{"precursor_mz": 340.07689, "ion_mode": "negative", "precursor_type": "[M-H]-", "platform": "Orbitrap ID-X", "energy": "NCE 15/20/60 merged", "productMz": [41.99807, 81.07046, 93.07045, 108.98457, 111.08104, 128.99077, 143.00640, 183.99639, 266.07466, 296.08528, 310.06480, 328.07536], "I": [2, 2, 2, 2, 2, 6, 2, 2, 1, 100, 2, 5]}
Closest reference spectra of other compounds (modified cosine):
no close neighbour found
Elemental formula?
C16H17ClFNO4
Predicted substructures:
carboxylic acid, amide, benzene ring, aryl fluoride, aryl chloride
Compound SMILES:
O=C(O)C(NC(=O)C1CC12CCOCC2)c1ccc(Cl)c(F)c1
Name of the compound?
2-(4-chloro-3-fluorophenyl)-2-({6-oxaspiro[2.5]octan-1-yl}formamido)acetic acid
